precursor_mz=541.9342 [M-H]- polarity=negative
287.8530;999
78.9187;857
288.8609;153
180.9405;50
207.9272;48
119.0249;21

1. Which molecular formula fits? C22H15Br2N3O4
2. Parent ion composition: C22H14Br2N3O4-
3. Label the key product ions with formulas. 288.8609 C7H3Br2N2O-; 207.9272 C7HBrN2O-; 78.9187 Br-
4. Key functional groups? amide; phenol; benzene ring; aryl bromide
5. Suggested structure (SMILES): c1(-c2noc(C(=O)NCc3ccc(Oc4ccccc4)cc3)n2)cc(Br)c(O)c(Br)c1
6. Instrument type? Orbitrap ID-X
7. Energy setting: NCE 60
